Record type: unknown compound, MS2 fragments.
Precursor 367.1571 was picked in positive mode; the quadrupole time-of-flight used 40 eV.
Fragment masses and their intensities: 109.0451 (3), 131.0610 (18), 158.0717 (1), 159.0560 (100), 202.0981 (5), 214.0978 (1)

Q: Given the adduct [M+H]+, what is the neutral mass? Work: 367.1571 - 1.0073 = 366.1498 Da.
88 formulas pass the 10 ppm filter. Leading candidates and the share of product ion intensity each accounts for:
C13H19FN10S -0.2 ppm, 100%
C17H20F2N4O3 -1.4 ppm, 100%
C20H19FN4O2 +1.7 ppm, 100%
C15H20ClFN8 +4.0 ppm, 100%
On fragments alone C20H19FN4O2 and C13H19FN10S are a draw. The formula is C20H19FN4O2 (+1.7 ppm, RDBE 13).
Candidate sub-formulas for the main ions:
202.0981 C11H12N3O+, loss of C9H8FNO
109.0451 C7H6F+, loss of C13H14N4O2; fluorobenzyl
Matched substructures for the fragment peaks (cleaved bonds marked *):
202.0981 *CC(*)NC(=O)c1ccc2c(c1)ncn2C
109.0451 *Cc1ccc(F)cc1
Verdict: N-{1-[(4-fluorophenyl)methyl]-2-oxopyrrolidin-3-yl}-1-methyl-1H-1,3-benzodiazole-5-carboxamide, formula C20H19FN4O2, SMILES N(C(=O)c1ccc2c(c1)ncn2C)C1CCN(Cc2ccc(F)cc2)C1=O.
